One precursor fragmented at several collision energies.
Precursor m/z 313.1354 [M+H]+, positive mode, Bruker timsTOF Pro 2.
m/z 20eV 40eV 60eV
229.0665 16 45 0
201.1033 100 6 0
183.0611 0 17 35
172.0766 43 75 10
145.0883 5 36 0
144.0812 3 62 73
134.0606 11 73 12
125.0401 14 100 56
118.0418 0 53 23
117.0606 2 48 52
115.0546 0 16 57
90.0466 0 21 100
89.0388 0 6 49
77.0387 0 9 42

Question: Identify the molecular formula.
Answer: C18H17FN2O2
Question: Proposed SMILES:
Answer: c1c(COc2cccc(F)c2)cccc1C(=O)NCC(C)C#N
